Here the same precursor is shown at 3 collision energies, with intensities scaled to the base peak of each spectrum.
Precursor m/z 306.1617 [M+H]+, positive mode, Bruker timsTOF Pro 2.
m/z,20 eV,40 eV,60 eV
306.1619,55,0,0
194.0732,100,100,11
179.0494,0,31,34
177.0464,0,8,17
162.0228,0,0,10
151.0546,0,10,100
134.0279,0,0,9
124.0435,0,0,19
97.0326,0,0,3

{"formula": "C16H20FN3O2", "smiles": "CCCC1(Nc2ncnc3c(F)c(OC)ccc23)CCOC1"}
